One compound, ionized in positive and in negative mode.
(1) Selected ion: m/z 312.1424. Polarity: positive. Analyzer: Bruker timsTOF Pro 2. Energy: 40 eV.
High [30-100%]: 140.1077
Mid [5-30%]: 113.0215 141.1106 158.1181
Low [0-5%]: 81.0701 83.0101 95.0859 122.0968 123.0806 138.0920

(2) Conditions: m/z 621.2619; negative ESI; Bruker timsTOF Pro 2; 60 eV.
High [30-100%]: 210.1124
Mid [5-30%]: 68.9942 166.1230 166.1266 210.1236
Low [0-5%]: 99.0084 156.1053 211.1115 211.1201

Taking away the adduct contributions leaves 311.1351 from 312.1424 as [M+H]+, 311.1346 from 621.2619 as [2M-H]-.
Formula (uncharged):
C13H20F3NO4
Annotate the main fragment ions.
from the [M+H]+ precursor, 158.1181 C8H16NO2+; 140.1077 C8H14NO+; 113.0215 C3H4F3O+
Structural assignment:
O=C(O)CCC1CCCCN1C(=O)CCOCC(F)(F)F
